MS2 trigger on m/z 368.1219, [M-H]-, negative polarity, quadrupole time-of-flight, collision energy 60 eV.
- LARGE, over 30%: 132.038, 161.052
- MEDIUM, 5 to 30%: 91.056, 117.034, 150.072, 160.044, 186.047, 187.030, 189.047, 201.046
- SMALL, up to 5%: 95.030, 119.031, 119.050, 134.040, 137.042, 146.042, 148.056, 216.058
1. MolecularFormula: C20H17F2N3O2
2. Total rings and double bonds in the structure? 13
3. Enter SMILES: O=C(c1c[nH]nc1-c1ccc(F)cc1)N1CCOC(c2ccc(F)cc2)C1
